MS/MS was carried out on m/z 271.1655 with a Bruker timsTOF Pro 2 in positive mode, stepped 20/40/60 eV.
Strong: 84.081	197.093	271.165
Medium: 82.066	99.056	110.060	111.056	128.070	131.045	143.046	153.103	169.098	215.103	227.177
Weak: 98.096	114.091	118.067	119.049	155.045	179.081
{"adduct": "[M+H]+", "candidate_formulas": "C13H22N2O4 (+1.0 ppm), C13H25ClF2O (+7.5 ppm), C12H25F2O2P (+8.1 ppm); 12 CHNOPSFCl formulas within 10 ppm", "formula": "C13H22N2O4", "fragments": "197.093 C9H13N2O3+; 153.103 C8H13N2O+; 143.046 C5H7N2O3+; 110.060 C6H8NO+; 84.081 C5H10N+", "diagnostic_ions": "84.081 = tetrahydropyridinium (piperidine type)", "rdbe": "4", "smiles": "CC(C)COC1CCN(C(=O)C2COC(=O)N2)CC1"}
